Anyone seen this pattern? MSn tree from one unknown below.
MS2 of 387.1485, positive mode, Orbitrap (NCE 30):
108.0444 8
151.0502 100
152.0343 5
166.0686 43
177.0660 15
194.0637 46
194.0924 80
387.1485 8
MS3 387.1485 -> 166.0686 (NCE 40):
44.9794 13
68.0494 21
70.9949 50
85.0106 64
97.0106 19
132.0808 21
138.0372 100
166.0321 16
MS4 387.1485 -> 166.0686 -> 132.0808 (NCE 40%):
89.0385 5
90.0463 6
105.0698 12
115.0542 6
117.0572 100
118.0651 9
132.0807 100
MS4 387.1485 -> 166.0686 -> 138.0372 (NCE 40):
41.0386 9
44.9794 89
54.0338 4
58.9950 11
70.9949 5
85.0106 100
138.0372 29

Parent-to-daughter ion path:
C19H23N4O3S+ -(C10H11N3O3)-> C9H12NS+ -(H2S)-> C9H10N+
C19H23N4O3S+ -(C10H11N3O3)-> C9H12NS+ -(C2H4)-> C7H8NS+
ADDUCT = [M+H]+
FORMULA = C19H22N4O3S
SMILES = c1(C2C3CC2N(C(=O)Cc2sc(C4CCC4)nc2C)C3)ocnc1C(N)=O
